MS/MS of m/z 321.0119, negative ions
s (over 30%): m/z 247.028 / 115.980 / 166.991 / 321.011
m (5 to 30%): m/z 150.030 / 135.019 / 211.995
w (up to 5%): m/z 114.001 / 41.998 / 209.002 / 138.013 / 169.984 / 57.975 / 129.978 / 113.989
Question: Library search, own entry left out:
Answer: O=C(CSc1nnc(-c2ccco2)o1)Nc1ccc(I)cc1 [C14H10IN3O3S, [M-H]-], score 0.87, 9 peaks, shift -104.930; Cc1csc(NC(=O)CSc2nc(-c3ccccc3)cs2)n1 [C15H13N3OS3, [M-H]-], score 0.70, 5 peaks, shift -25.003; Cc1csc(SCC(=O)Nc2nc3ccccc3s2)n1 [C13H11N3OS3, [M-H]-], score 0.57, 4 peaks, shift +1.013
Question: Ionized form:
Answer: [M-H]-
Question: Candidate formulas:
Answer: C12H10N4O3S2 (-0.8 ppm), C19H8ClFO2 (-1.6 ppm), C6H13Cl2FN6O2S (+3.1 ppm); 55 CHNOPSFCl formulas within 5 ppm
Question: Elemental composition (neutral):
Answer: C12H10N4O3S2
Question: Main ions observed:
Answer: 209.002 C8H5N2O3S-; 166.991 C6H3N2O2S-; 135.019 C6H3N2O2-; 41.998 CNO-
Question: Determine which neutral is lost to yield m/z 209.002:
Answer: C4H4N2S
Question: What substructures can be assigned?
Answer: amide; thioether; furan; thiazole
Question: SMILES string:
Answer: Cc1csc(NC(=O)CSc2nnc(-c3ccco3)o2)n1
Question: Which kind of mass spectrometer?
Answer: Orbitrap ID-X
Question: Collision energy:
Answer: NCE 20
